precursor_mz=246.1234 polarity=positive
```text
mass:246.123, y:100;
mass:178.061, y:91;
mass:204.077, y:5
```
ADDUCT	[M+H]+
CANDIDATE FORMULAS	C13H15N3O2 (-1.2 ppm), C10H19ClF3N (+1.3 ppm), C8H16ClN7 (+2.3 ppm), C8H15F4N3O (+4.1 ppm); 5 CHNOPSFCl formulas within 5 ppm
FORMULA	C13H15N3O2
RDBE	8
SMILES	Cc1cc(C(=O)O)c2cnn(C3CCCC3)c2n1
INSTRUMENT	Orbitrap ID-X
COLLISION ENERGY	NCE 20%
